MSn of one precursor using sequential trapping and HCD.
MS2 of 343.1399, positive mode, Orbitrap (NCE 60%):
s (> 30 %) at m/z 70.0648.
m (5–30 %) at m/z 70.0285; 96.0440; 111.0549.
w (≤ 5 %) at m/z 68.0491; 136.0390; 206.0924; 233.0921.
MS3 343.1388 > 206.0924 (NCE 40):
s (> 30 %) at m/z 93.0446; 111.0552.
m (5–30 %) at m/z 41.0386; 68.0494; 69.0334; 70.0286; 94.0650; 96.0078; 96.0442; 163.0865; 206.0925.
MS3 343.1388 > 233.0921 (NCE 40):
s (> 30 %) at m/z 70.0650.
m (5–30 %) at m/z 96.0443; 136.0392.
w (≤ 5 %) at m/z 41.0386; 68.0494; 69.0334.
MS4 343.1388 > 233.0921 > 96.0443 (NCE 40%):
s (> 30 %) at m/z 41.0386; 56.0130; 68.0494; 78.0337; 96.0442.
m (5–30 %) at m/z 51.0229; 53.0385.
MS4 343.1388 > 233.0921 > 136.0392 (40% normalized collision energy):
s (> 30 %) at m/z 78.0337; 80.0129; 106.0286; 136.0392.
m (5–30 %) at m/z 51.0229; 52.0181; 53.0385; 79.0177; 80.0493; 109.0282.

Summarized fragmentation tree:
C17H19N4O4+ -(C7H7NO2)-> C10H12N3O2+
C17H19N4O4+ -(C5H6N2O)-> C12H13N2O3+ -(C7H7NO2)-> C5H6NO+
C17H19N4O4+ -(C5H6N2O)-> C12H13N2O3+ -(C5H7NO)-> C7H6NO2+
What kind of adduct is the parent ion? [M+H]+. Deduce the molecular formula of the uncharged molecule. C17H18N4O4. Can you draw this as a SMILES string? Cc1nccc(OC2CCN(C(=O)Nc3ccc4c(c3)OCO4)C2)n1.
